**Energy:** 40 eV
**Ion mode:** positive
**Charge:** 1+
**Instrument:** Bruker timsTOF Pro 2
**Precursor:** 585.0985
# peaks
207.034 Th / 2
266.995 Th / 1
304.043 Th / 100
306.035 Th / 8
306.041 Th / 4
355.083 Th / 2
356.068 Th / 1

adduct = [2M+Na]+
neutral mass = 281.0544
formula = C13H15NO2S2
fragments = 304.043 C13H15NNaO2S2+
